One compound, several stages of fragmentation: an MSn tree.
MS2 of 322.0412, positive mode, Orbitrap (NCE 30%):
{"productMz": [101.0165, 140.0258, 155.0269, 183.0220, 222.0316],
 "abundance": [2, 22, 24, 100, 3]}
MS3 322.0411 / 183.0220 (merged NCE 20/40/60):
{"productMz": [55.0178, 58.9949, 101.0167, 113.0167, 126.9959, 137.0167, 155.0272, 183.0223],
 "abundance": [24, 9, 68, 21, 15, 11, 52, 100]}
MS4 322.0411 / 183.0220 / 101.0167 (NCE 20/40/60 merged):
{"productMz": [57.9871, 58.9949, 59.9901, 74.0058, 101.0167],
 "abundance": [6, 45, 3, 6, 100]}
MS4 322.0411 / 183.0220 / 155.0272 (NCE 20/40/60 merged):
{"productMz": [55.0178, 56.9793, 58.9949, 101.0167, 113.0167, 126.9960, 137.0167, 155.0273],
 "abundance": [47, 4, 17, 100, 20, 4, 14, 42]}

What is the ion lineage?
C14H13ClN3O2S+, minus C7H6ClN gives C7H7N2O2S+, minus C4H2O2 gives C3H5N2S+
C14H13ClN3O2S+, minus C7H6ClN gives C7H7N2O2S+, minus CO gives C6H7N2OS+
{"adduct": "[M+H]+", "formula": "C14H12ClN3O2S", "smiles": "O=C(Nc1nccs1)C1CC(=O)N(c2cccc(Cl)c2)C1"}
